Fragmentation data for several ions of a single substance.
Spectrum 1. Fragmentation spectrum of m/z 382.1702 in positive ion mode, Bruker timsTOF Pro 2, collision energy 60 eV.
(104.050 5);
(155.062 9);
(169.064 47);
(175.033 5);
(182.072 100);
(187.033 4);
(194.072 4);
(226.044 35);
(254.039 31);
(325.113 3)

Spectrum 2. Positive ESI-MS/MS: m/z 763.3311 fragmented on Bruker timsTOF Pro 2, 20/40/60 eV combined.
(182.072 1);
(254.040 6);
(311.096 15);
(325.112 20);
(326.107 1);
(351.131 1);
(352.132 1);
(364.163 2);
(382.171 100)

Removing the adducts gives 381.1629 from 382.1702 as [M+H]+; 381.1619 from 763.3311 as [2M+H]+.
Q: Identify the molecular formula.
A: C20H23N5OS
Q: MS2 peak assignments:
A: from the [M+H]+ precursor, 325.113 C17H17N4OS+, 254.039 C13H8N3OS+, 226.044 C12H8N3S+
Q: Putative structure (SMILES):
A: CC1CN(C(=O)c2csc(-c3cnn(-c4ccccc4)c3)n2)CC(C)N1C
Q: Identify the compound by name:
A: (2R,6S)-1,2,6-trimethyl-4-[2-(1-phenyl-1H-pyrazol-4-yl)-1,3-thiazole-4-carbonyl]piperazine
